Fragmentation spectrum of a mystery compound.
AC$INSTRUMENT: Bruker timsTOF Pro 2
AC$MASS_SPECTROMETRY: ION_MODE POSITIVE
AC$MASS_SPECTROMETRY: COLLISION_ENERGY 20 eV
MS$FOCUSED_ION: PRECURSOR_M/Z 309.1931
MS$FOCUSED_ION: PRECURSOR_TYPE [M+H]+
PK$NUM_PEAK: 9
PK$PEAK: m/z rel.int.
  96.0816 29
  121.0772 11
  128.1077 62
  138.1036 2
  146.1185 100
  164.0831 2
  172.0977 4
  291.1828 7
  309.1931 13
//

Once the [M+H]+ adduct is accounted for, M = 309.1931 - 1.0073 = 308.1858 Da.
Accurate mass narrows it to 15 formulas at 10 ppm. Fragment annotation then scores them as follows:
C12H25FN4O4 -0.5 ppm, 98%
C13H29N2O4P -2.2 ppm, 95%
C15H24N4O3 +3.2 ppm, 100%
Tied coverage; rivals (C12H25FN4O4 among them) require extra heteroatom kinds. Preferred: C15H24N4O3, +3.2 ppm, RDBE 6.
Fragment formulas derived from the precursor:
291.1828 C15H23N4O2+, loss of water (H2O)
146.1185 C7H16NO2+, loss of C8H9N3O
128.1077 C7H14NO+, loss of C8H11N3O2
121.0772 C7H9N2+, loss of C8H16N2O3
96.0816 C6H10N+, loss of C9H15N3O3
The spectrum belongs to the C15H24N4O3 compound COCC1(O)CCN(C(=O)NC2CCc3cn[nH]c3C2)CC1.
Can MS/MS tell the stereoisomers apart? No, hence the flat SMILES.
